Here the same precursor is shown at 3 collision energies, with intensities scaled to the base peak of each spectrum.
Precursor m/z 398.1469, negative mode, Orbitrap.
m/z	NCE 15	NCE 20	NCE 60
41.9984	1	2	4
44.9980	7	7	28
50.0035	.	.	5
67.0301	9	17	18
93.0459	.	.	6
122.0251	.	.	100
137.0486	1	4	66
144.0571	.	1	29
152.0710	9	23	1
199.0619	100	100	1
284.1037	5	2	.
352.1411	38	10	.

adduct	[M+HCOO]-
fragments	352.1411 C18H18N5O3-, 199.0619 C10H7N4O-, 152.0710 C8H10NO2-, 144.0571 C8H6N3-, 137.0486 C7H7NO2-, 67.0301 C3H3N2-
formula	C18H19N5O3
smiles	C(=O)(NCc1cccnc1-n1ccnc1)Nc1cc(OC)ccc1OC
